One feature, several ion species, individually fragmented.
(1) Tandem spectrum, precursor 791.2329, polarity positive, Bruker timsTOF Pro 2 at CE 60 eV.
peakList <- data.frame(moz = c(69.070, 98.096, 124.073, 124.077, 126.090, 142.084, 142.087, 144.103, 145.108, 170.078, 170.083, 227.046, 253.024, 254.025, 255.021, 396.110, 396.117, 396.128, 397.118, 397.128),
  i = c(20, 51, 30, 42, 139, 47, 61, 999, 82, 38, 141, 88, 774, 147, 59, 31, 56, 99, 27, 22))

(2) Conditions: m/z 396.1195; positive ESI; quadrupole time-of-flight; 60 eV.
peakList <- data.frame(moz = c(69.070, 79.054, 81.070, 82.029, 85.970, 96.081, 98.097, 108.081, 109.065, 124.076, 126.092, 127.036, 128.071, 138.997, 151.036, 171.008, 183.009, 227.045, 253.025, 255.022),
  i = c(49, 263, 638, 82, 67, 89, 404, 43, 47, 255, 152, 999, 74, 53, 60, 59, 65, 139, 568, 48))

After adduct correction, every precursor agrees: 395.1128 from 791.2329 as [2M+H]+, 395.1122 from 396.1195 as [M+H]+.
Provide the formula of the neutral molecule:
C18H19F2N3O3S
Major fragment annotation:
from the [M+H]+ precursor, 253.025 C11H7F2N2OS+, 127.036 C7H5F2+, 98.097 C6H12N+, 81.070 C6H9+, 79.054 C6H7+
Structure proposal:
CC1CN(C(=O)Nc2ncc(Cc3ccc(F)c(F)c3)s2)CCC1C(=O)O
